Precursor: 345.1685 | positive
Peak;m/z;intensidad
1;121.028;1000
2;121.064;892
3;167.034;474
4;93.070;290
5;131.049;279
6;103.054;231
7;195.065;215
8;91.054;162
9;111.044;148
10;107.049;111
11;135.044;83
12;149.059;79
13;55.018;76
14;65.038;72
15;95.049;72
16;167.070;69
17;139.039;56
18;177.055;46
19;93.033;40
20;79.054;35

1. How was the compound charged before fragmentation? [M+H]+
2. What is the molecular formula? C20H24O5
3. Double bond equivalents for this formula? 9
4. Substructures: ketone, methoxy, benzene ring
5. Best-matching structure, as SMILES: CCOc1cc(C(=O)c2ccccc2OCC)c(OCC)cc1OC
6. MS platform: Orbitrap ID-X
7. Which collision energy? 60% (normalized)
